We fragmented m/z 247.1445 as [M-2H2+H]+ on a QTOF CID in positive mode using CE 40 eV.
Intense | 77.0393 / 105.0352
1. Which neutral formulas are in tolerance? C14H22N2O2 (+1.6 ppm), C12H27O3P (-5.0 ppm), C13H27ClO2 (-5.7 ppm); 7 CHNOPSFCl formulas within 10 ppm
2. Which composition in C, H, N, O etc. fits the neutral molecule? C14H22N2O2
3. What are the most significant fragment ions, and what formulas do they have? 105.0352 C7H5O+, 77.0393 C6H5+
4. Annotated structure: CC(NCC(=O)NC(C)C)c1cccc(OC)c1
